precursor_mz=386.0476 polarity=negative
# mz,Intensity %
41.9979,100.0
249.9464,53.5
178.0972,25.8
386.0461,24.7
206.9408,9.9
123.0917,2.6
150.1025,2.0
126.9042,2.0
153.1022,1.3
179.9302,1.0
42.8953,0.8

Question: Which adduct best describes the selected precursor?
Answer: [M-H]-
Question: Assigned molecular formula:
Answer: C13H18IN5O
Question: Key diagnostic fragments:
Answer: 41.9979 = cyanate
Question: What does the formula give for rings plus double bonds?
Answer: 7
Question: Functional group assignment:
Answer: amide; pyrazole
Question: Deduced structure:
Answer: Cn1ncc(I)c1C(=O)NCc1cc(C(C)(C)C)n[nH]1
Question: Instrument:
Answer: Orbitrap ID-X
Question: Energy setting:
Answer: 20% (normalized)
